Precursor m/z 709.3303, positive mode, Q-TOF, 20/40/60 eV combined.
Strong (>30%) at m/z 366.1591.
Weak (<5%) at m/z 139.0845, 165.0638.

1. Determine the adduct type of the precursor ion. [2M+Na]+
2. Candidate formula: C19H22FN3O2
3. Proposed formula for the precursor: C38H44F2N6NaO4+
4. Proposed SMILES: CN(C)C(=O)CCNC(=O)NC(c1ccccc1)c1cccc(F)c1
5. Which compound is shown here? 3-({[(3-fluorophenyl)(phenyl)methyl]carbamoyl}amino)-N,N-dimethylpropanamide
